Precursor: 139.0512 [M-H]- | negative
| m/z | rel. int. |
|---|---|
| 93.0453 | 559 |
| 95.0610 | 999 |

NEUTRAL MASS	140.0586
CANDIDATE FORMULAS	C6H8N2O2 (-0.7 ppm)
FORMULA	C6H8N2O2
PRECURSOR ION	C6H7N2O2-
SMILES	Cn1nccc1CC(=O)O
INSTRUMENT	Orbitrap ID-X
COLLISION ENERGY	20% (normalized)
